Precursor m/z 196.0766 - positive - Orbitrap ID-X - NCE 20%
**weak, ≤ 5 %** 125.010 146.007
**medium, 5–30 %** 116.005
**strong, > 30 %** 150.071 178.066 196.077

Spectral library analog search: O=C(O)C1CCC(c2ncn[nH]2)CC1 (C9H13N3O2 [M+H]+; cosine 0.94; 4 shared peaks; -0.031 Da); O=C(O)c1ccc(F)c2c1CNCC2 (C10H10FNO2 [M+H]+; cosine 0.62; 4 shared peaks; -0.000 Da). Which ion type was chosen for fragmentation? [M+H]+. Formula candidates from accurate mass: C10H10FNO2 (-1.2 ppm), C5H11ClFN5 (+3.2 ppm), C13H9NO (+4.7 ppm). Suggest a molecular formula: C10H10FNO2. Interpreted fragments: 178.066 C10H9FNO+; 150.071 C9H9FN+; 116.005 C8HF+. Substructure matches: carboxylic acid; aniline nitrogen; benzene ring; aryl fluoride. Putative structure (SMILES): O=C(O)C1CNc2ccc(F)cc2C1.
